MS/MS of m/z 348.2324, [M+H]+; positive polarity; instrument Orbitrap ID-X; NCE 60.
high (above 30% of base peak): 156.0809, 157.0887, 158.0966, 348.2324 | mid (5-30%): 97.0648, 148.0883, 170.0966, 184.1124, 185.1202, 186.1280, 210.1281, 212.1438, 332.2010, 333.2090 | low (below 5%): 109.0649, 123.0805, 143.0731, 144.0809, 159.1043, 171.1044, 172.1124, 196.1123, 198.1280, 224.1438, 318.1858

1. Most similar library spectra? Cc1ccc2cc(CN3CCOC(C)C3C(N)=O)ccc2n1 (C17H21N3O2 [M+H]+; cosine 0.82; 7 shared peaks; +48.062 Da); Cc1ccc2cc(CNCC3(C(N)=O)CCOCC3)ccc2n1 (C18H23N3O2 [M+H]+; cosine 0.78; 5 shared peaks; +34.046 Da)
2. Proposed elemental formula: C24H29NO
3. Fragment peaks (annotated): 158.0966 C11H12N+; 157.0887 C11H11N+; 156.0809 C11H10N+
4. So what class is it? Androstane steroids
5. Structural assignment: CC12CCC(=O)C=C1CCC1C2CCC2(C)C(c3cccnc3)=CCC12
